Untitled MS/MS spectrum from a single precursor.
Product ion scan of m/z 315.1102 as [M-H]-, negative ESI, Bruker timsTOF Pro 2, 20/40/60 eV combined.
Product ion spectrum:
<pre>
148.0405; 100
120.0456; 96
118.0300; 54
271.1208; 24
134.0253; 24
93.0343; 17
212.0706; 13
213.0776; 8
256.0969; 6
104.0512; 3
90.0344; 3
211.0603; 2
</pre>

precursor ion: C15H15N4O4-
formula: C15H16N4O4
rdbe: 10
groups: amide; methoxy; benzene ring; pyrazole
smiles: COCCn1ccc(NC(=O)Cn2c(=O)oc3ccccc32)n1
